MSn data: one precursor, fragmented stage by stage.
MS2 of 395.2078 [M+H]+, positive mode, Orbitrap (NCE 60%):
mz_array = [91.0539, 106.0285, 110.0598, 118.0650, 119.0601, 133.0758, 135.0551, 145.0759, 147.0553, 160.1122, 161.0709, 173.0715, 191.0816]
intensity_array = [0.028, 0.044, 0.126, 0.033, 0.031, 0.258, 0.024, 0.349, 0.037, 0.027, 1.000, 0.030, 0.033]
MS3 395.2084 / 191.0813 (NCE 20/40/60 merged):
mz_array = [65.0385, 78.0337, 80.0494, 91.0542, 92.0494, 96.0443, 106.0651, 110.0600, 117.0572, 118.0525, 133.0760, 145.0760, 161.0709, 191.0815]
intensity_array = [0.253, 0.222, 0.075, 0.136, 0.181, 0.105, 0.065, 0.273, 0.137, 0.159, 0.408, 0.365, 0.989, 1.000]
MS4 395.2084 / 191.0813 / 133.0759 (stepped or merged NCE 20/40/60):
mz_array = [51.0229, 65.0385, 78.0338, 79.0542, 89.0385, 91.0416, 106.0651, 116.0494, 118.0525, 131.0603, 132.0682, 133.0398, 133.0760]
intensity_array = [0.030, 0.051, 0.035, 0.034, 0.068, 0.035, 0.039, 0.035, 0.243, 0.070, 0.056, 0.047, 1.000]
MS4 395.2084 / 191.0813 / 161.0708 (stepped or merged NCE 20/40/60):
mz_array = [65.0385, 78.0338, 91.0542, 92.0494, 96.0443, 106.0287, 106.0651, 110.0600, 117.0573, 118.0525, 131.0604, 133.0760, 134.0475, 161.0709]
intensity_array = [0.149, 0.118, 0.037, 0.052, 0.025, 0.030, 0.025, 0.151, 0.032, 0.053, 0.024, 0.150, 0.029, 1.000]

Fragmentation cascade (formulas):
C22H27N4O3+, minus C12H16N2O gives C10H11N2O2+, minus C2H2O2 gives C8H9N2+
C22H27N4O3+, minus C12H16N2O gives C10H11N2O2+, minus CH2O gives C9H9N2O+
Elemental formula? C22H26N4O3
Predicted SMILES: Cc1ccc(N2CCCC(NC(=O)c3cccnc3N3CCOCC3)C2=O)cc1
